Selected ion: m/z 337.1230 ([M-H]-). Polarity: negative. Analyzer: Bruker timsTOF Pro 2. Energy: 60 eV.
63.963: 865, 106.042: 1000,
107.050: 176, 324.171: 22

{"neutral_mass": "338.1300", "formula": "C16H22N2O4S", "groups": "amide; sulfone; phenol; tertiary amine; benzene ring; piperazine", "name": "3-{4-[(3-hydroxyphenyl)methyl]piperazine-1-carbonyl}-1lambda6-thiolane-1,1-dione", "smiles": "O=C(C1CCS(=O)(=O)C1)N1CCN(Cc2cccc(O)c2)CC1"}
